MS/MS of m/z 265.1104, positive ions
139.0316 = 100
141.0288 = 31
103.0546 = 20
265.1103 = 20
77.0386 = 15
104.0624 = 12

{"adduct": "[M+H-NH3]+", "formula": "C14H20ClN3O", "diagnostic_ions": "77.0386 = phenyl", "smiles": "Cc1cc(CNC2CCN(C(N)=O)CC2)ccc1Cl", "instrument": "Bruker timsTOF Pro 2", "collision_energy": "stepped 20/40/60 eV", "ccs": "160.7"}
